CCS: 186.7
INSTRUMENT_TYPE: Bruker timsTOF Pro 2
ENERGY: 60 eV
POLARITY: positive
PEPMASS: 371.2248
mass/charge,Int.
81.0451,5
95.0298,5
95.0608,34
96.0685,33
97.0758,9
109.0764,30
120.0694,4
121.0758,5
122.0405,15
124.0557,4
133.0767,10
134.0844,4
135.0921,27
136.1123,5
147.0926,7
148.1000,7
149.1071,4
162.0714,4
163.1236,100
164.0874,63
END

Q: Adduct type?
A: [M+H]+
Q: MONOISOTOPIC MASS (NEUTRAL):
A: 370.2169
Q: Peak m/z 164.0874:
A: C10H11FN+
Q: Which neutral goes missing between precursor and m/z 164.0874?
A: C11H17N3O
Q: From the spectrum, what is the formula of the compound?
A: C21H27FN4O
Q: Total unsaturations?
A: 10
Q: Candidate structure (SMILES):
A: Cn1ccnc1CC1CCN(C2CCCN(c3cccc(F)c3)C2=O)CC1
Q: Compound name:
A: 1'-(3-fluorophenyl)-4-[(1-methyl-1H-imidazol-2-yl)methyl]-[1,3'-bipiperidin]-2'-one
